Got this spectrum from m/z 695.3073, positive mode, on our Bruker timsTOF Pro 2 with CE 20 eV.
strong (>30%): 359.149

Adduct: [2M+Na]+
Formula: C19H20N4O2
